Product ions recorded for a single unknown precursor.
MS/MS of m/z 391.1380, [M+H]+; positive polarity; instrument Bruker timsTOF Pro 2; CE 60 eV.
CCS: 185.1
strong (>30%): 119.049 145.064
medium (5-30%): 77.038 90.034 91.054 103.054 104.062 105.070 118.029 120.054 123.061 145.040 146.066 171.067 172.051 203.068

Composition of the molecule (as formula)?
C19H17F3N4O2
What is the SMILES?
O=C(NCc1ccc(COCC(F)(F)F)cc1)c1ccc(-n2cncn2)cc1
